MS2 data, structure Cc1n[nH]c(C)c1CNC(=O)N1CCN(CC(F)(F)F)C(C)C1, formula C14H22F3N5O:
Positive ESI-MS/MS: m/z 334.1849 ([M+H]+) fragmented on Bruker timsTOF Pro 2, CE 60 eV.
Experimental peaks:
```
68.0506 ... 3.3
82.0657 ... 4.9
97.0768 ... 26.7
106.0468 ... 3.5
109.0767 ... 100.0
126.0532 ... 5.4
140.0692 ... 2.7
152.0823 ... 12.2
```
